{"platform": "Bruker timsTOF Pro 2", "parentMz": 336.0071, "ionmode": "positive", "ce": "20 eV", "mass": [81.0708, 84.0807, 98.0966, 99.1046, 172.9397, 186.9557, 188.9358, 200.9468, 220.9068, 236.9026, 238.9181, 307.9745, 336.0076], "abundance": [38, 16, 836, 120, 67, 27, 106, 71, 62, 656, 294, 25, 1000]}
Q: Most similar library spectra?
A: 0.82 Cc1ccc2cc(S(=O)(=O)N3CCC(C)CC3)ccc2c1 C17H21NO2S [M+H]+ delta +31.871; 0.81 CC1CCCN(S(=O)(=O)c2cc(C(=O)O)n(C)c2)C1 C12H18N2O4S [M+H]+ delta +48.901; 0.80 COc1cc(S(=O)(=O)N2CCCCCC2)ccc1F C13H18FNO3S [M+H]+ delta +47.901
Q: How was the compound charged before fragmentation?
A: [M+H-H2O]+
Q: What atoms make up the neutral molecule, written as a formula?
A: C12H17BrFNO3S
Q: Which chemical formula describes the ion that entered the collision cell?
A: C12H16BrFNO2S+
Q: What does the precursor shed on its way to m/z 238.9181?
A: C6H11N
Q: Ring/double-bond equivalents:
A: 4
Q: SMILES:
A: CCN(CC(C)(C)O)S(=O)(=O)c1ccc(F)cc1Br
